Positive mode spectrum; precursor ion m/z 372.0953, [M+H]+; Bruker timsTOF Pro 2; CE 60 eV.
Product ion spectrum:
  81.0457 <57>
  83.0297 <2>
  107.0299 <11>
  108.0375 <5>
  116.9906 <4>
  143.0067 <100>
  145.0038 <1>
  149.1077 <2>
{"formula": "C16H19ClFN3O2S", "smiles": "O=S(=O)(Cc1ccc(Cl)c(F)c1)NCc1ccn(C2CCCC2)n1"}
